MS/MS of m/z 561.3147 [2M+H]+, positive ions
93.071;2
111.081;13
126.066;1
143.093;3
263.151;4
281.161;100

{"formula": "C13H20N4O3", "groups": "amide", "smiles": "O=C(NCCCc1nc(=O)[nH][nH]1)C1OCC2CCCC21", "instrument": "Bruker timsTOF Pro 2", "collision_energy": "40 eV", "ccs": "242.3"}
